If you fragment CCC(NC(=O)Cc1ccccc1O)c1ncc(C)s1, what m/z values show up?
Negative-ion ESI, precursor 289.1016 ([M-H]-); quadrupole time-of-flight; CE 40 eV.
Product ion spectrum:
107.051; 100 "C7H7O-" / 133.029; 37 "C8H5O2-" / 98.007; 10 "C4H4NS-" / 106.043; 7 "C7H6O-" / 131.037; 3 "C8H5NO-"
